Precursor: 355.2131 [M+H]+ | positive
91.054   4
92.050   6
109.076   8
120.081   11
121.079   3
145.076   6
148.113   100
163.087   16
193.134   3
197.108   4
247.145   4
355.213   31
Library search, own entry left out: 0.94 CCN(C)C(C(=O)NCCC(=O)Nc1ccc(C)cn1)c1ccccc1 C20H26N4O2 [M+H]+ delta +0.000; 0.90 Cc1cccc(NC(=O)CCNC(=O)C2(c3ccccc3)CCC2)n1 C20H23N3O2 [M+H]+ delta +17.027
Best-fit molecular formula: C20H26N4O2
Assigned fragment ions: 163.087 C9H11N2O+; 148.113 C10H14N+; 120.081 C8H10N+; 109.076 C6H9N2+; 92.050 C6H6N+
Notable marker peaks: 91.054 = benzyl/tropylium
Please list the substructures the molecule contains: amide; tertiary amine; benzene ring; pyridine
Identify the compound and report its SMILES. CCN(C)C(C(=O)NCCC(=O)Nc1cccc(C)n1)c1ccccc1
Which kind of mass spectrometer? Bruker timsTOF Pro 2
Energy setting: stepped 20/40/60 eV
Collision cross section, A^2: 183.7
